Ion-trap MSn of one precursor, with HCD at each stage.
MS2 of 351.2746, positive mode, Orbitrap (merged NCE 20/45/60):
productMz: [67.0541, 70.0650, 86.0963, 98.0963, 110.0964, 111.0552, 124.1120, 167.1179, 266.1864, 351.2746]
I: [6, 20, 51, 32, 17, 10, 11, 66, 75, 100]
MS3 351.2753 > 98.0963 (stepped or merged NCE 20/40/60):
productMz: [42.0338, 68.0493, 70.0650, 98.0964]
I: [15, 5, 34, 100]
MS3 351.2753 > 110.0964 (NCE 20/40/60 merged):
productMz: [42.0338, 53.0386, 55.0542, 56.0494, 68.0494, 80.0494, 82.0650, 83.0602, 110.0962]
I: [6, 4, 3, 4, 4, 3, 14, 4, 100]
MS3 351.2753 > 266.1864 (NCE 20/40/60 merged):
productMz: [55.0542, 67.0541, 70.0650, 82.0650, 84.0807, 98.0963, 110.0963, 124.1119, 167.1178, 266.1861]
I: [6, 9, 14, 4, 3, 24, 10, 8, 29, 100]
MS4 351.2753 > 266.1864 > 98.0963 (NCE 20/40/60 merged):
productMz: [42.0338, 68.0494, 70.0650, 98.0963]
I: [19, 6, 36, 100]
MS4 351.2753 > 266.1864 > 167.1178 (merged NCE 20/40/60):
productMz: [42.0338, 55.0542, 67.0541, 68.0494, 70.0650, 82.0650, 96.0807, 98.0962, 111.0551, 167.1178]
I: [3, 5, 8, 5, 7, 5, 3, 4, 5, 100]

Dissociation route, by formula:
C19H35N4O2+ -(C13H23N3O2)-> C6H12N+
C19H35N4O2+ -(C12H23N3O2)-> C7H12N+
C19H35N4O2+ -(C5H11N)-> C14H24N3O2+ -(C8H12N2O2)-> C6H12N+
C19H35N4O2+ -(C5H11N)-> C14H24N3O2+ -(C5H9NO)-> C9H15N2O+
1. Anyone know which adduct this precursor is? [M+H]+
2. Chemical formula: C19H34N4O2
3. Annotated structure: C1CCCN(C(C)(C)CNC(=O)C(=O)N2CCC3CCC(C2)N3C)C1
